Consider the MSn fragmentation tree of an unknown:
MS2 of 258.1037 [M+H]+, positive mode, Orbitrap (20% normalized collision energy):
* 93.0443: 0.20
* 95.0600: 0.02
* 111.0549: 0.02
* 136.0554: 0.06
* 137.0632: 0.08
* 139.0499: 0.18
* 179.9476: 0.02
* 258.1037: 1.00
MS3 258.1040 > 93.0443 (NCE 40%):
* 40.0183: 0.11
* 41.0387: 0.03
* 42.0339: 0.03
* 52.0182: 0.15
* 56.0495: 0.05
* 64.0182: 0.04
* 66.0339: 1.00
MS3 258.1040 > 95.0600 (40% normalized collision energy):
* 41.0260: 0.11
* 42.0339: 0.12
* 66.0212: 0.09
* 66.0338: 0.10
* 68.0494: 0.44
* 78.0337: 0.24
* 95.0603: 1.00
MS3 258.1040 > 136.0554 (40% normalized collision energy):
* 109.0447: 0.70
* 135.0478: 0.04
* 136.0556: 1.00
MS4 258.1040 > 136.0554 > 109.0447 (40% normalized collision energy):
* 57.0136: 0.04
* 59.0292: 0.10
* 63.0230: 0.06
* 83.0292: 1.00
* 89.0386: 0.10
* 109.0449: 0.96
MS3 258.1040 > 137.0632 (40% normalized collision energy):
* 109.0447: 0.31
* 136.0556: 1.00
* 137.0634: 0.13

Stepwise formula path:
C14H13FN3O+ -(C9H8FNO)-> C5H5N2+
C14H13FN3O+ -(C9H6FNO)-> C5H7N2+
C14H13FN3O+ -(C6H6N2O)-> C8H7FN+ -(CHN)-> C7H6F+
C14H13FN3O+ -(C6H5N2O)-> C8H8FN+
- Composition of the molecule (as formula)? C14H12FN3O
- Assigned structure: Cc1cc(C(=O)N2CCc3cc(F)ccc32)ncn1
